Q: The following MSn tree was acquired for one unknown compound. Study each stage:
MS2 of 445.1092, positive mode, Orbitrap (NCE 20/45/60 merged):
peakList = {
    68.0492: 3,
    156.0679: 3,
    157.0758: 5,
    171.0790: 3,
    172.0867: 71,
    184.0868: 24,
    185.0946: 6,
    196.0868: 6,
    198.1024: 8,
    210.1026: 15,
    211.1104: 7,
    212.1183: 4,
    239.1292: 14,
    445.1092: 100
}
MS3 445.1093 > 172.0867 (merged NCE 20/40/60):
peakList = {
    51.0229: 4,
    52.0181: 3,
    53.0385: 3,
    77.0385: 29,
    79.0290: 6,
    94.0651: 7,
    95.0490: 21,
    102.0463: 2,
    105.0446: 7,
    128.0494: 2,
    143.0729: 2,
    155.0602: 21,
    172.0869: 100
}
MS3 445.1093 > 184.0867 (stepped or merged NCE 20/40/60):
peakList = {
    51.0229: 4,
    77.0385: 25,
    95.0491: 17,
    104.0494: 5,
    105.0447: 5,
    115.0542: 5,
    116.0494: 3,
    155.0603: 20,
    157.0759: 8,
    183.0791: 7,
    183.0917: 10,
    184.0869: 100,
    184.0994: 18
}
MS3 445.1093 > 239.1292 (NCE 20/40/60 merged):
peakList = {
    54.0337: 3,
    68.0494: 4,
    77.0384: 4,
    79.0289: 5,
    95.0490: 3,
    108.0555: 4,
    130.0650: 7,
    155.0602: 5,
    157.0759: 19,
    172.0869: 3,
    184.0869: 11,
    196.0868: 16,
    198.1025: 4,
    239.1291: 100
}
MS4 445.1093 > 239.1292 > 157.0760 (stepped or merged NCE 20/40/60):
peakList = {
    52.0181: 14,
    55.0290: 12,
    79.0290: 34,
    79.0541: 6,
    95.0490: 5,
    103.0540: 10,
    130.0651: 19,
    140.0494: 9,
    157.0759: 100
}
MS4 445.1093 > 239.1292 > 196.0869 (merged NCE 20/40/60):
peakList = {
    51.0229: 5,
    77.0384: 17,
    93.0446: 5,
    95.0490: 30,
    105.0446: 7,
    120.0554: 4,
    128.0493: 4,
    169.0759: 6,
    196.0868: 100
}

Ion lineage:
C21H22ClN4O3S+ -(C11H12ClNO3S)-> C10H10N3+
C21H22ClN4O3S+ -(C10H12ClNO3S)-> C11H10N3+
C21H22ClN4O3S+ -(C7H7ClO3S)-> C14H15N4+ -(C4H6N2)-> C10H9N2+
C21H22ClN4O3S+ -(C7H7ClO3S)-> C14H15N4+ -(C2H5N)-> C12H10N3+
Adduct	[M+H]+
Formula	C21H21ClN4O3S
Smiles	COc1ccc(Cl)cc1S(=O)(=O)N1CCN(c2ccc(-c3ccccc3)nn2)CC1
